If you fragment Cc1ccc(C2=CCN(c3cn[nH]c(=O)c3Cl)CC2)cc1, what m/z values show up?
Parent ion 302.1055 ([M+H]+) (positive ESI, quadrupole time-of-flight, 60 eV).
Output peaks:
158.0123; I=999 C5H5ClN3O+ | 87.9948; I=188 | 123.0434; I=177 C5H5N3O+ | 74.9871; I=138 | 85.9794; I=116 | 129.9930; I=113 C4H3ClN2O+ | 72.9842; I=88 | 95.0240; I=83 C4H3N2O+ | 103.0055; I=78 C3H4ClN2+ | 112.9903; I=76 C4H2ClN2+ | 128.9981; I=69 | 122.0355; I=58 C5H4N3O+ | 96.0316; I=53 | 94.0402; I=52 C4H4N3+
